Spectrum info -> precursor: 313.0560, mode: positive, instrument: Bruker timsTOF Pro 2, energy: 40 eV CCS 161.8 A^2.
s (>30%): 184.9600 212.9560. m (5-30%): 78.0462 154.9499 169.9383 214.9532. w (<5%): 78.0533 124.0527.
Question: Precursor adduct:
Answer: [M+H]+
Question: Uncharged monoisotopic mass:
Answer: 312.0473
Question: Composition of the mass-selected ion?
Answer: C13H18BrN2O2+
Question: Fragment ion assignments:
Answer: 212.9560 C8H6BrO2+; 184.9600 C7H6BrO+; 154.9499 C6H4Br+
Question: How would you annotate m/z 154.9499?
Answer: C6H4Br+
Question: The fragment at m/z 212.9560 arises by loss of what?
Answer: C5H12N2
Question: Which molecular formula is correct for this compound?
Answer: C13H17BrN2O2
Question: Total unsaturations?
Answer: 6
Question: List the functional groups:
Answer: amide, methoxy, primary amine, benzene ring, pyrrolidine, aryl bromide
Question: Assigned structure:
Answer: COc1ccc(Br)c(C(=O)N2CCC(CN)C2)c1
Question: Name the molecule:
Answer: 1-[1-(2-bromo-5-methoxybenzoyl)pyrrolidin-3-yl]methanamine
